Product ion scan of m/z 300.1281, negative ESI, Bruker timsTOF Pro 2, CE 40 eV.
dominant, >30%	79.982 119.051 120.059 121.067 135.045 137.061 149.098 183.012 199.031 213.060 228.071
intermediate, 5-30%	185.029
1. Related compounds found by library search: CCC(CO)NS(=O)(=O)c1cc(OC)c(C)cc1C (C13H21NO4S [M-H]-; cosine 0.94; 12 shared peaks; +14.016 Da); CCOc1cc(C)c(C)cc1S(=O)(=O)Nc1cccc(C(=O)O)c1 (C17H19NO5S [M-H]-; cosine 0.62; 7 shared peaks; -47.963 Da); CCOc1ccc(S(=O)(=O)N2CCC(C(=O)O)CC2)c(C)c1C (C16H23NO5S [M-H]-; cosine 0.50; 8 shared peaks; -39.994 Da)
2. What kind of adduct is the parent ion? [M-H]-
3. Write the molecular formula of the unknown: C14H23NO4S
4. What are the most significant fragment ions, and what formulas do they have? 228.071 C10H14NO3S-, 213.060 C10H13O3S-, 199.031 C8H9NO3S-, 183.012 C8H7O3S-, 149.098 C10H13O-, 120.059 C8H8O-, 119.051 C8H7O-, 79.982 H2NO2S-
5. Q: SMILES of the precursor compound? CCOc1cc(S(=O)(=O)NC(CC)CO)c(C)cc1C
